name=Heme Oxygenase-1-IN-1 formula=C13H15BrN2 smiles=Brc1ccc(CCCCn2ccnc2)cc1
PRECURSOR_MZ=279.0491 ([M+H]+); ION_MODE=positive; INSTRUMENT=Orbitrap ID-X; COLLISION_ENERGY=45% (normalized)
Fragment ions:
69.045 76
104.062 3
132.093 3
168.965 100
279.050 5
